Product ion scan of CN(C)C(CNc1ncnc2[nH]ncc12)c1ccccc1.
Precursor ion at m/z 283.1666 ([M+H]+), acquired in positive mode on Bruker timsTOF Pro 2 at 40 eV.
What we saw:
+++ over 30%: [238.1096 [C13H12N5+]; 209.0830; 120.0814 [C8H10N+]]
++ 5 to 30%: [211.0987; 103.0546 [C8H7+]; 221.0832 [C13H9N4+]; 119.0357 [C5H3N4+]]
CCS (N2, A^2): 166.0
